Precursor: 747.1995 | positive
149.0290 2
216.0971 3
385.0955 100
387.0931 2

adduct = [2M+Na]+
formula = C16H18N4O4S
instrument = Bruker timsTOF Pro 2
collision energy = 60 eV
ccs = 249.5
